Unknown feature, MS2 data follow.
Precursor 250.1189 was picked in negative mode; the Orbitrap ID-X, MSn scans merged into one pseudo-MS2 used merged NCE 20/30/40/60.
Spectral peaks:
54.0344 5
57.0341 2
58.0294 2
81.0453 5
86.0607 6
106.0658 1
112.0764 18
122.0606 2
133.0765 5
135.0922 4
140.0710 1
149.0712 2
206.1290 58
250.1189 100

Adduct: [M-H]-
Neutral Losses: CO2 (carbon dioxide) to 206.1290
Formula: C12H17N3O3
Groups: carboxylic acid; lactam; pyrazole
Smiles: CCN1C(=O)CCC(C(=O)O)C1c1cnn(C)c1
